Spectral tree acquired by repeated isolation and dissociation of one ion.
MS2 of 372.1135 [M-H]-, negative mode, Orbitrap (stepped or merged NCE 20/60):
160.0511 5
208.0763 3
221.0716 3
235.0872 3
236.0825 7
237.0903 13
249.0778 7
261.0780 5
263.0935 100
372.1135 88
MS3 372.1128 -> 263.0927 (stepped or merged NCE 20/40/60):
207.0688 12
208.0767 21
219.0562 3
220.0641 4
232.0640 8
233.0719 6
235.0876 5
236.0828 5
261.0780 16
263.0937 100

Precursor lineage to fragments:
C17H18N5O3S- -(C2H7NO2S)-> C15H11N4O-
Assigned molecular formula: C17H19N5O3S. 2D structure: CN(C)S(=O)(=O)N1CCc2c(nc3cc(-c4ccccc4)[nH]n3c2=O)C1. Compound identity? N~6~,N~6~-DIMETHYL-9-OXO-2-PHENYL-5,7,8,9-TETRAHYDROPYRAZOLO[1,5-A]PYRIDO[3,4-D]PYRIMIDINE-6(1H)-SULFONAMIDE.
